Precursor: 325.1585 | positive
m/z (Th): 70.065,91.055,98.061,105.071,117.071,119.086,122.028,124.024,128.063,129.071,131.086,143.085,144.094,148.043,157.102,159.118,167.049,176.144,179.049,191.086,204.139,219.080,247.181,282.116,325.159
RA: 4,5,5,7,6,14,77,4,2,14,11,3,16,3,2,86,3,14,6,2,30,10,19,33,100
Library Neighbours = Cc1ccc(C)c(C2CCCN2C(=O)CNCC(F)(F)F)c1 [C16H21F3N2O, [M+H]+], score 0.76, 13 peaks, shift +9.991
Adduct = [M+H]+
Neutral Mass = 324.1508
Candidate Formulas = C16H24N2O3S (+1.4 ppm), C19H20F4 (+3.4 ppm), C12H23F2N4O2P (-4.5 ppm), C9H21FN8O2S (+6.2 ppm), C18H22F2O3 (-7.6 ppm); 40 CHNOPSFCl formulas within 10 ppm
Formula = C16H24N2O3S
Precursor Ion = C16H25N2O3S+
Fragments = 282.116 C14H20NO3S+; 159.118 C12H15+; 122.028 C3H8NO2S+
Groups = amide; sulfonamide; benzene ring; pyrrolidine
Smiles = Cc1ccc(C2CCN(C(=O)CN(C)S(C)(=O)=O)C2)c(C)c1
Instrument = Bruker timsTOF Pro 2
Collision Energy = stepped 20/40/60 eV
Ccs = 179.0
